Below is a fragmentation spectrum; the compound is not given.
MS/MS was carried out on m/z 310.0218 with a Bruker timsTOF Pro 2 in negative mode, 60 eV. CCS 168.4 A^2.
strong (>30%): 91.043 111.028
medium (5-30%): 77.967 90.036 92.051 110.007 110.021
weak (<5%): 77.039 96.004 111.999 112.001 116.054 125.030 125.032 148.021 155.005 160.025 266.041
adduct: [M-H]-
formula: C13H13NO4S2
smiles: CCc1ccc(S(=O)(=O)Nc2cccc(C(=O)O)c2)s1
